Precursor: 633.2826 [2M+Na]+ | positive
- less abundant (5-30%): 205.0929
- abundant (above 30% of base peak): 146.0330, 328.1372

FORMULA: C12H18F3N5O
INSTRUMENT: Bruker timsTOF Pro 2
COLLISION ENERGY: 60 eV
CCS: 251.7
